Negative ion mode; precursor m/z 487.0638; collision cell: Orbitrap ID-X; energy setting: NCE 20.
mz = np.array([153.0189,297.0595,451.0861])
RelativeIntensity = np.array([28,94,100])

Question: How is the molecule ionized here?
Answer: [M+Cl]-
Question: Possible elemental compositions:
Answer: C15H20ClF2N6O4P (+0.8 ppm), C23H18FN2O5P (+1.5 ppm), C15H27Cl2FN2O6S (-1.5 ppm), C19H22Cl2N6OS (-2.0 ppm), C20H20O12 (-2.4 ppm); 182 CHNOPSFCl formulas within 5 ppm
Question: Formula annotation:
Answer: C20H20O12
Question: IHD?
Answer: 11
Question: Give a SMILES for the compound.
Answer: O=C(OCC1OC(OC(=O)c2ccc(O)c(O)c2)C(O)C(O)C1O)c1ccc(O)c(O)c1
Question: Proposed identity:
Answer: [(2R,3S,4S,5R,6S)-6-(3,4-dihydroxybenzoyl)oxy-3,4,5-trihydroxyoxan-2-yl]methyl 3,4-dihydroxybenzoate
